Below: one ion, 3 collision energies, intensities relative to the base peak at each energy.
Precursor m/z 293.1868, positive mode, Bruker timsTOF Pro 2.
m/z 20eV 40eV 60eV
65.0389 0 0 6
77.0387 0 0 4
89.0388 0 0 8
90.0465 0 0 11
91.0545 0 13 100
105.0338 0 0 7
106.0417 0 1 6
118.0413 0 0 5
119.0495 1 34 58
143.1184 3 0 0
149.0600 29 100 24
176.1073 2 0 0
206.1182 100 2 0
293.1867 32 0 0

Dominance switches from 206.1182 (C12H16NO2+) to 91.0545 (C7H7+) across the collision energy range.
Question: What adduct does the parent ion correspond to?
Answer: [M+H]+
Question: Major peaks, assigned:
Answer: 206.1182 C12H16NO2+; 149.0600 C9H9O2+; 119.0495 C8H7O+; 91.0545 C7H7+; 90.0465 C7H6+
Question: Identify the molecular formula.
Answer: C16H24N2O3
Question: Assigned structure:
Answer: CCN(CC(=O)NC(C)C)Cc1cccc(C(=O)OC)c1
Question: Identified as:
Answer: methyl 3-{[ethyl({[(propan-2-yl)carbamoyl]methyl})amino]methyl}benzoate
